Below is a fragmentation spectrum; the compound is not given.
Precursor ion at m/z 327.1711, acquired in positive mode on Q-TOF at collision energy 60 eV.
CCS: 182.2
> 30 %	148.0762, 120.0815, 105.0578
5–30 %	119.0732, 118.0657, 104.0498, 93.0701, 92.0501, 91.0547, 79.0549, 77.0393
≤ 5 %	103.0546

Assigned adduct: [M+H]+. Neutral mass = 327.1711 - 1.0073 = 326.1638 Da.
Formula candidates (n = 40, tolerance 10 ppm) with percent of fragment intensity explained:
C12H22N8OS +0.3 ppm, 100%
C16H23FN2O4 -1.1 ppm, 100%
C19H22N2O3 +2.4 ppm, 100%
C14H23ClN6O +5.0 ppm, 100%
Result: C19H22N2O3 (+2.4 ppm, RDBE 10). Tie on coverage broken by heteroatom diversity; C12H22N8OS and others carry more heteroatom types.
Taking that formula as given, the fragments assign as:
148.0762 C9H10NO+, loss of C10H13NO2
120.0815 C8H10N+, loss of C11H13NO3
118.0657 C8H8N+, loss of C11H15NO3
105.0578 C7H7N+, loss of C12H16NO3
104.0498 C7H6N+, loss of C12H17NO3
93.0701 C7H9+, loss of C12H14N2O3
91.0547 C7H7+, loss of C12H16N2O3; benzyl/tropylium
79.0549 C6H7+, loss of C13H16N2O3
77.0393 C6H5+, loss of C13H18N2O3; phenyl
These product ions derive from CN(C)c1ccc(C(=O)N2CCOC(c3cccc(O)c3)C2)cc1, molecular formula C19H22N2O3.
